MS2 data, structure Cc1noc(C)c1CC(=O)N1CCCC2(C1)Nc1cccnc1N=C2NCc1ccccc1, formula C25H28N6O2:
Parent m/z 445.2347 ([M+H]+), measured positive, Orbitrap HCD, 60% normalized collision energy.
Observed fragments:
# STRONG, 30-100%
91.054 [C7H7+], 174.103 [C10H12N3+]
# MEDIUM, 5-30%
110.060 [C6H8NO+], 133.063 [C7H7N3+], 146.071 [C8H8N3+], 172.087 [C10H10N3+], 173.082 [C9H9N4+], 185.071 [C11H9N2O+], 201.114 [C11H13N4+]
# WEAK, 0-5%
138.055 [C7H8NO2+], 161.083 [C8H9N4+], 191.130, 200.106, 216.125 [C11H14N5+], 233.151, 328.179
